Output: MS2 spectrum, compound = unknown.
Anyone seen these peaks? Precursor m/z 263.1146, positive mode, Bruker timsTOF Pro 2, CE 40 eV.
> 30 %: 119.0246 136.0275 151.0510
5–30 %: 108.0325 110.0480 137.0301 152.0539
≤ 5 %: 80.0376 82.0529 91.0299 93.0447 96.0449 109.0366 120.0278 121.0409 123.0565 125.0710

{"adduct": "[M+H]+", "formula": "C12H14N4O3", "groups": "methoxy; urea; pyridine", "smiles": "O=C(NCc1cc(C)no1)Nc1ccc(OC)nc1"}
